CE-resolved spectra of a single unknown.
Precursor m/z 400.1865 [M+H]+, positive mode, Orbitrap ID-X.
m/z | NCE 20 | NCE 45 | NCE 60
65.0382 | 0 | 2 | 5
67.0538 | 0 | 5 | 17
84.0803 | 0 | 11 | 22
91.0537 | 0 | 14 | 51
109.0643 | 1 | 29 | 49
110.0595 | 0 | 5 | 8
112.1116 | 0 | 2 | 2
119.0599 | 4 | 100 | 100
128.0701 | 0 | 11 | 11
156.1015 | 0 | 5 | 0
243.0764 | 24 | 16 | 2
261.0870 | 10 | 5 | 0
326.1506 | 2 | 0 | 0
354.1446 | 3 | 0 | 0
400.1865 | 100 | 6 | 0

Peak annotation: 243.0764 C13H11N2O3+, 128.0701 C6H10NO2+, 109.0643 C7H9O+, 91.0537 C7H7+, 84.0803 C5H10N+, 67.0538 C5H7+. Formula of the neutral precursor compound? C21H25N3O5. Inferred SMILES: CCOC(=O)C1CCN(C(=O)c2nn(-c3ccc(C)cc3)c(=O)cc2OC)CC1.
